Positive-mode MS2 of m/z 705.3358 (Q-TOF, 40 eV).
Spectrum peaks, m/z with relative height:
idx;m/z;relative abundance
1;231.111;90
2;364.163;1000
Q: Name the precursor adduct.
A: [2M+Na]+
Q: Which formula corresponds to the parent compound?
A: C19H23N3O3
Q: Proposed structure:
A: Cc1ccc(NC(=O)N2CCC(NC(=O)c3occc3C)CC2)cc1
Q: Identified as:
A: 4-(3-methylfuran-2-amido)-N-(4-methylphenyl)piperidine-1-carboxamide
